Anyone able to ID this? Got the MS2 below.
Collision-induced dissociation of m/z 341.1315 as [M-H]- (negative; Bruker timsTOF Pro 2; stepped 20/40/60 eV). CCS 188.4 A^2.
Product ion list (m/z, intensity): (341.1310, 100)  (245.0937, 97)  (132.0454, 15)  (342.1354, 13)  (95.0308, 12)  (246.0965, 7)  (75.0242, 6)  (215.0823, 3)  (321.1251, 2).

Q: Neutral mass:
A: 342.1380
Q: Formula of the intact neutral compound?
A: C19H19FN2O3
Q: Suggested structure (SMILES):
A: Cc1ccc(C(=O)NC2CCOC2)cc1NC(=O)c1ccccc1F
